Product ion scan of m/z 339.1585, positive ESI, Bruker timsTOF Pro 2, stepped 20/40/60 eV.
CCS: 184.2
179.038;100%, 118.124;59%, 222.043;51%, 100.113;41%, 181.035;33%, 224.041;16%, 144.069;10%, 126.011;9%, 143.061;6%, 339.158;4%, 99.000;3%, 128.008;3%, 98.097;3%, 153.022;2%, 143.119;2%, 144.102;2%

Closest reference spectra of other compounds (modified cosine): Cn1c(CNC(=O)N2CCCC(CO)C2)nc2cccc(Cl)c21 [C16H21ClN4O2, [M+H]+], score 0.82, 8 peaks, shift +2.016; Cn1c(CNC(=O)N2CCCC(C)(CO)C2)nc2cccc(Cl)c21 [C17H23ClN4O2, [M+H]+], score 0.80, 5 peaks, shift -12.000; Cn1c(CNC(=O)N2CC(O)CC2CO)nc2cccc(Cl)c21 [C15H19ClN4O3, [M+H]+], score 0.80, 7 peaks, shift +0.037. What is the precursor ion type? [M+H]+. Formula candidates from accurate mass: C9H22F4N6OS (+0.1 ppm), C16H23ClN4O2 (+0.8 ppm), C14H19F5N4 (-5.2 ppm), C14H27O7P (+5.3 ppm), C14H22ClF3N4 (+8.0 ppm); 53 CHNOPSFCl formulas within 10 ppm. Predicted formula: C16H23ClN4O2. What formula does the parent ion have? C16H24ClN4O2+. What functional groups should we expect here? alcohol, urea, benzene ring, imidazole, aryl chloride. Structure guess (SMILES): CCN(CC(C)(C)O)C(=O)NC(C)c1nc2cc(Cl)ccc2[nH]1.
